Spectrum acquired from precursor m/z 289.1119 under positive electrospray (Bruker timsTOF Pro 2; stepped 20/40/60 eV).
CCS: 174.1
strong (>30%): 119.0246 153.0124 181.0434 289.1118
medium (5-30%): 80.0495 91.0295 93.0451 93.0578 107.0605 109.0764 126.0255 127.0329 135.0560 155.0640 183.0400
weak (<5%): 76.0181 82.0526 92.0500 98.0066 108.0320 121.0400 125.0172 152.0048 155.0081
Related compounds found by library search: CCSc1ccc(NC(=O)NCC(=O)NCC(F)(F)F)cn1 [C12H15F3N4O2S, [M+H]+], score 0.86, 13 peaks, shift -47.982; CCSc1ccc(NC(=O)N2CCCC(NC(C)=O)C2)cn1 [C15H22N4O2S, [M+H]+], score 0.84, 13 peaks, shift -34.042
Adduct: [M+H]+
Empirical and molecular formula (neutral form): C14H16N4OS
Which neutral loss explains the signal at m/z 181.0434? C6H8N2
Structure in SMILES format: C(C)Sc1ccc(NC(=O)NCc2ccncc2)cn1
